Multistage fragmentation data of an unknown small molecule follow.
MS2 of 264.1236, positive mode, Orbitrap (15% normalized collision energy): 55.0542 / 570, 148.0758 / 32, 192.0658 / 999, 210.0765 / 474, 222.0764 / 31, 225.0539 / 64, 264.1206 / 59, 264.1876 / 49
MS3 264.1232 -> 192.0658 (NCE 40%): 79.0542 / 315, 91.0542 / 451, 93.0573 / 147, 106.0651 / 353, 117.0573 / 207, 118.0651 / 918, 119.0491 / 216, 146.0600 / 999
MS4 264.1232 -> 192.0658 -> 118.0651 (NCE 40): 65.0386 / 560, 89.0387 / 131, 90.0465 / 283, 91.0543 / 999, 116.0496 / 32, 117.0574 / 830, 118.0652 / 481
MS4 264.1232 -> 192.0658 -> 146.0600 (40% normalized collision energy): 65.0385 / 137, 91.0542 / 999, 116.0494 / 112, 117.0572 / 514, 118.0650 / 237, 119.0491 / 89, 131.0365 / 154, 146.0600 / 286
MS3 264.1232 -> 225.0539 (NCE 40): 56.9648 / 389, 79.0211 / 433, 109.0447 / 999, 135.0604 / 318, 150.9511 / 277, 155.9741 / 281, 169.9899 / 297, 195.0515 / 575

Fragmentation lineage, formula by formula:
C14H18NO4+ -(C4H8O)-> C10H10NO3+ -(C2H2O3)-> C8H8N+
C14H18NO4+ -(C4H8O)-> C10H10NO3+ -(CH2O2)-> C9H8NO+
C14H18NO4+ -(H9NO)-> C14H9O3+
Precursor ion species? [M+H]+
So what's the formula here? C14H17NO4
Proposed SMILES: Cc1ccc(C(=O)O)cc1NC(=O)COCC1CC1
